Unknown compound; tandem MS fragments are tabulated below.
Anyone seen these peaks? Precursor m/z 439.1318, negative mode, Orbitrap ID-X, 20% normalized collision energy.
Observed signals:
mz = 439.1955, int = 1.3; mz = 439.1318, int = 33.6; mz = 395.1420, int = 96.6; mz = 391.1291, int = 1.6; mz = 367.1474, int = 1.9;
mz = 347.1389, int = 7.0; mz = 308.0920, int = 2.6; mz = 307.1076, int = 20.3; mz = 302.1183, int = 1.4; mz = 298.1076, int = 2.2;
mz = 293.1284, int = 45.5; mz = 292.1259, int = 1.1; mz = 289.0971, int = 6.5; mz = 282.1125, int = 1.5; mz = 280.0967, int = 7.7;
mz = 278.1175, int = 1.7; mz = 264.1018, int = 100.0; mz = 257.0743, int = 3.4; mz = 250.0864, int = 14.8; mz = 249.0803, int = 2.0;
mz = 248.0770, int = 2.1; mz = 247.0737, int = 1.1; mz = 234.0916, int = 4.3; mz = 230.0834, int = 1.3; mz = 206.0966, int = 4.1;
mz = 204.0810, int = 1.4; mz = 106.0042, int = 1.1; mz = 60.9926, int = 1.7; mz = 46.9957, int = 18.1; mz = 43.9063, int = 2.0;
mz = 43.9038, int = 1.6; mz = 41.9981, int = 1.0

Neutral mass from [M-H]-: 439.1318 + 1.0073 = 440.1391 Da.
Accurate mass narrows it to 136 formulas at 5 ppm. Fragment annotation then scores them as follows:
C20H22F2N2O7 -1.0 ppm, 82%
C17H25N6O4PS -1.1 ppm, 97%
C11H24F3N6O7P -1.2 ppm, 88%
C18H25ClN6O3S -1.5 ppm, 90%
C23H24N2O5S -3.4 ppm, 97%
Parsimony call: C23H24N2O5S (-3.4 ppm, RDBE 13) beats C17H25N6O4PS, which covers the fragments equally but needs more heteroatom kinds.
Main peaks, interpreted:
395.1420 C22H23N2O3S-, loss of carbon dioxide (CO2)
307.1076 C18H15N2O3-, loss of C5H8O2S
293.1284 C18H17N2O2-, loss of C5H6O3S
280.0967 C17H14NO3-, loss of C6H9NO2S
264.1018 C17H14NO2-, loss of C6H9NO3S
250.0864 C16H12NO2-, loss of C7H11NO3S
46.9957 CH3S-, loss of C22H20N2O5
Assigned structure COc1ccc(-c2cc(C(=O)NC(CCSC)C(=O)O)c3ccccc3n2)cc1OC; molecular formula C23H24N2O5S.
